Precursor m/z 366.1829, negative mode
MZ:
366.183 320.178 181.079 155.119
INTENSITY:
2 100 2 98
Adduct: [M+HCOO]-
Candidate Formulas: C12H25ClFN7 (+0.9 ppm), C17H24FN3O2 (-1.7 ppm), C10H21F2N9O (+3.1 ppm), C16H29ClFNO2 (-7.4 ppm), C13H28N3O4P (+9.2 ppm); 17 CHNOPSFCl formulas within 10 ppm
Formula: C17H24FN3O2
Smiles: CCNC(=O)C1CCCN(C(=O)NC(C)c2cccc(F)c2)C1
Instrument: Bruker timsTOF Pro 2
Collision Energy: 20 eV
Ccs: 187.4
